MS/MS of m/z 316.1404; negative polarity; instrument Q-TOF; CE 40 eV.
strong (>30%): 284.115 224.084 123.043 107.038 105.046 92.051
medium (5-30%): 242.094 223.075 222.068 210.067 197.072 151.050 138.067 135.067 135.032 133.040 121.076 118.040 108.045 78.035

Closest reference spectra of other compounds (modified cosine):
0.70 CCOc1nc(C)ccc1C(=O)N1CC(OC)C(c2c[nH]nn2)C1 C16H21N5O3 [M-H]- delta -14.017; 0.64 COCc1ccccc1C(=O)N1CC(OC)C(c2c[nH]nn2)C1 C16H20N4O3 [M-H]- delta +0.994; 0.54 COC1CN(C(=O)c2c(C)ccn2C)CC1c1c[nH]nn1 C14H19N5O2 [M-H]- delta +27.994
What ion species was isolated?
[M-H]-
Which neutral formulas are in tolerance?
C15H19N5O3 (-3.5 ppm), C14H27Cl2F2N (-3.7 ppm), C10H22F3N5OS (-6.4 ppm); 33 CHNOPSFCl formulas within 10 ppm
Anyone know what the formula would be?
C15H19N5O3
Substructures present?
amide; methoxy; pyridine; pyrrolidine
Canonical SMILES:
COc1nc(C)ccc1C(=O)N1CC(OC)C(c2c[nH]nn2)C1
